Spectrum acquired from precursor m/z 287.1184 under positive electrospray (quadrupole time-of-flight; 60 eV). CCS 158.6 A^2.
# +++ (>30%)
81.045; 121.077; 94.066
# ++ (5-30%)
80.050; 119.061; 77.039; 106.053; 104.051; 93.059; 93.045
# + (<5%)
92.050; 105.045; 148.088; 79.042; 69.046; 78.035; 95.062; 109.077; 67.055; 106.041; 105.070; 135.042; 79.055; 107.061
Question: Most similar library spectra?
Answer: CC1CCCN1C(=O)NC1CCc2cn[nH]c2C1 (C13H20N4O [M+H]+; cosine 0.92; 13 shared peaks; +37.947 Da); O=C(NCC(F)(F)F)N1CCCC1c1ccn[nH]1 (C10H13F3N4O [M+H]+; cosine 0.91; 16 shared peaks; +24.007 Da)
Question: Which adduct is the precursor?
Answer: [M+H]+
Question: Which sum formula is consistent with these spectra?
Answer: C11H18N4O3S
Question: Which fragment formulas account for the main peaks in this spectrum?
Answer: 121.077 C7H9N2+, 94.066 C6H8N+, 81.045 C4H5N2+
Question: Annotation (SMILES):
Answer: N(CC(=O)N1CCCC1c1ccn[nH]1)S(=O)(=O)CC
